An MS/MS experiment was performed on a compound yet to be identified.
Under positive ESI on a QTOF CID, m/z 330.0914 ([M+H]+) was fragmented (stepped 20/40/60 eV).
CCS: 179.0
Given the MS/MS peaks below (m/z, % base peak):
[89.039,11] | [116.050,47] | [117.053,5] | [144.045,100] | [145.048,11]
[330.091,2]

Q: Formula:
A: C16H15N3O3S
Q: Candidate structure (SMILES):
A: C(=O)(NCc1nc(C(=O)OCC)cs1)c1cc2ccccn2c1
